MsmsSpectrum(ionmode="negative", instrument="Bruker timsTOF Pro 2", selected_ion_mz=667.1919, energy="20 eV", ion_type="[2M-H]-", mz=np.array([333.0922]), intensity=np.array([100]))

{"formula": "C16H18N2O4S"}
